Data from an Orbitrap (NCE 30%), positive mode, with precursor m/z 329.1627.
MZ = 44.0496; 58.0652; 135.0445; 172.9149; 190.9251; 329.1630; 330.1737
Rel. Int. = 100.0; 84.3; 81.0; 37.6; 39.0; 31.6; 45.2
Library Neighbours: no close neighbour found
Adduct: [M]+
Formula: C19H23NO4
Rdbe: 9
